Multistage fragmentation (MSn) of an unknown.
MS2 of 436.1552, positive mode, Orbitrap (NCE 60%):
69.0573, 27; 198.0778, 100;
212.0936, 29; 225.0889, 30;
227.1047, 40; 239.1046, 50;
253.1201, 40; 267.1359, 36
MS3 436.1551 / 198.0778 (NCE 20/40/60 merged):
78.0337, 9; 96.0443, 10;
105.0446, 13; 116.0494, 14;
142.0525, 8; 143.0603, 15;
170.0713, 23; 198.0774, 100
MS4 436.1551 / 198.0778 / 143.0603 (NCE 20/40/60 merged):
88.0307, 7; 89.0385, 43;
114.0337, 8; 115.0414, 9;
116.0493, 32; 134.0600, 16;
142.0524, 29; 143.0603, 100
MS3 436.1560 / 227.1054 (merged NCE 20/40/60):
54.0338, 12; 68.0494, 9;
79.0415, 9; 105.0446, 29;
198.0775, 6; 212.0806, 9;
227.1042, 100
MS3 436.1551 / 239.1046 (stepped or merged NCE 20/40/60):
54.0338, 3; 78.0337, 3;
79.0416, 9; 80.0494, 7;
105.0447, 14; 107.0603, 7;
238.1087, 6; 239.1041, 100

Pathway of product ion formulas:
C21H22N7O2S+, minus C11H14N2O2S gives C10H8N5+, minus CHN3 gives C9H7N2+
C21H22N7O2S+, minus C9H11NO2S gives C12H11N6+
adduct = [M+H]+
formula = C21H21N7O2S
smiles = O=S(=O)(c1ccccc1)N1CCCN(c2ccc3nnc(-c4cccnc4)n3n2)CC1
